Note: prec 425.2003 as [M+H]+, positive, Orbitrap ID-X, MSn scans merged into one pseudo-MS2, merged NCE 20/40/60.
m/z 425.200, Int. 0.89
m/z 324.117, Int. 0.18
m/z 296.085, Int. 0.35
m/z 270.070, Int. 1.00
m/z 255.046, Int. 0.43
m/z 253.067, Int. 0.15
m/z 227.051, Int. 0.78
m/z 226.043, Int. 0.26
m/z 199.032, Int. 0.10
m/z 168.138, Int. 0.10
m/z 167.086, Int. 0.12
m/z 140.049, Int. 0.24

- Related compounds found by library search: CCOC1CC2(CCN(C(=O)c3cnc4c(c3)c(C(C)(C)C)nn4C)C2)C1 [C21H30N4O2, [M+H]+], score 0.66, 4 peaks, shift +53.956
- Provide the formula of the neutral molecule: C23H28N4O2S
- Structural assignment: CCN(CC)C(=O)C1CCN(c2nc3ccc(-c4cccc(OC)c4)nc3s2)CC1
- Which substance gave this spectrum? N,N-DIETHYL-1-[5-(3-METHOXYPHENYL)-[1,3]THIAZOLO[5,4-B]PYRIDIN-2-YL]PIPERIDINE-4-CARBOXAMIDE
